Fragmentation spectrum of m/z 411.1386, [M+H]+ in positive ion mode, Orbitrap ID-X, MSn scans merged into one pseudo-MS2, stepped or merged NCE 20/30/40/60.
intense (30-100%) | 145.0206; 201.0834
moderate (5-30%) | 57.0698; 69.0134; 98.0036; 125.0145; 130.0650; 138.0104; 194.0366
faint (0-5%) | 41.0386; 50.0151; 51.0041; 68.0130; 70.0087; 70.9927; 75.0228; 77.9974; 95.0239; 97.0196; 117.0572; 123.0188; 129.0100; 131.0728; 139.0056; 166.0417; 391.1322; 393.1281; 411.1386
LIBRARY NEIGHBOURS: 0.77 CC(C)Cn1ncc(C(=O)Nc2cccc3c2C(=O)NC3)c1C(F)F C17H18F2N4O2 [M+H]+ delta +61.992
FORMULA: C19H21ClF2N4O2
FRAGMENTS: 201.0834 C9H11F2N2O+, 194.0366 C10H9ClNO+, 145.0206 C5H3F2N2O+, 125.0145 C5H2FN2O+, 57.0698 C4H9+
GROUPS: amide, lactam, benzene ring, pyrazole, aryl chloride
SMILES: CC(C)Cn1ncc(C(=O)NC2CCN(c3ccc(Cl)cc3)C2=O)c1C(F)F
